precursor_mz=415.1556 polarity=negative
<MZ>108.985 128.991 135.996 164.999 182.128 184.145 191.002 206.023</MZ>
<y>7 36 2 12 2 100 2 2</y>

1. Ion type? [M+HCOO]-
2. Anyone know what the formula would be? C17H24ClFN4O2
3. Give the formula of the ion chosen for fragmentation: C18H25ClFN4O4-
4. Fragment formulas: 184.145 C9H18N3O-; 128.991 C6H3ClF-; 108.985 C6H2Cl-
5. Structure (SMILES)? CC(C)NC(=O)CN1CCN(C(=O)NCc2ccc(Cl)cc2F)CC1
6. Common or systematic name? N-[(4-chloro-2-fluorophenyl)methyl]-4-{[(propan-2-yl)carbamoyl]methyl}piperazine-1-carboxamide
7. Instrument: Bruker timsTOF Pro 2
8. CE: 60 eV
9. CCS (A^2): 202.1
